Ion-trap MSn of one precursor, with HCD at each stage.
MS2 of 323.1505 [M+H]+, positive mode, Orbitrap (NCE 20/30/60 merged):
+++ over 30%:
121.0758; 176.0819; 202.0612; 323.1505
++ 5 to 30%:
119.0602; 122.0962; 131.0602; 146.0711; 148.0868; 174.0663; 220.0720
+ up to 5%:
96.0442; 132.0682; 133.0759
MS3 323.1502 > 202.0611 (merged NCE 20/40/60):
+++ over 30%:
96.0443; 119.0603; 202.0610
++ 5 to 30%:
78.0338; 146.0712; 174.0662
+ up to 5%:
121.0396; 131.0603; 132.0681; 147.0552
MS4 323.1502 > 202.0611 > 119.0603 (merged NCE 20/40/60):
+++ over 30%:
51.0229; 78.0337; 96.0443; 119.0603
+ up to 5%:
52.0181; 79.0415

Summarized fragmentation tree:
C18H19N4O2+ -(C8H11N)-> C10H8N3O2+ -(C3HNO2)-> C7H7N2+
Formula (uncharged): C18H18N4O2. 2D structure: Cc1cccc(NC(=O)Nc2c(C)nc3ccccn3c2=O)c1C.
